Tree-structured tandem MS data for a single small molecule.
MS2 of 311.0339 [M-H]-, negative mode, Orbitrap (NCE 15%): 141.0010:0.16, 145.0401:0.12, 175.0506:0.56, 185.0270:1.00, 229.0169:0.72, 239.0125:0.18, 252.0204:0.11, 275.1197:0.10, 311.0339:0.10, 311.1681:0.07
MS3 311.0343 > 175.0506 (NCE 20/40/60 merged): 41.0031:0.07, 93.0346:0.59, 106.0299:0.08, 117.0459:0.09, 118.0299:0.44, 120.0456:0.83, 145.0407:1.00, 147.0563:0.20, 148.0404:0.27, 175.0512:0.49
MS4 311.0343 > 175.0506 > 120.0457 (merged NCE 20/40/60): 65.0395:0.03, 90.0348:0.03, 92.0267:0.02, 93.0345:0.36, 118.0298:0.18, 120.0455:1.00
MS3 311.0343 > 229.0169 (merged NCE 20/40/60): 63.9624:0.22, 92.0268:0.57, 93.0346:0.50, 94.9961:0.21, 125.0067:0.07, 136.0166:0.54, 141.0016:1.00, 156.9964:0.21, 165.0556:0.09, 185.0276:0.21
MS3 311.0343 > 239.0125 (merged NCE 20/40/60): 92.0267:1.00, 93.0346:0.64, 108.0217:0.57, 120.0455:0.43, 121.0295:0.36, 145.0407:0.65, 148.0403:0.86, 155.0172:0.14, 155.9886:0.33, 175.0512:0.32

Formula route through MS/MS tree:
C12H11N2O6S- -(C3H2N2O)-> C9H9O5S-
C12H11N2O6S- -(C3H4O2)-> C9H7N2O4S-
FORMULA	C12H12N2O6S
SMILES	CCOc1ccc(S(=O)(=O)Nc2cnoc2)cc1C(=O)O
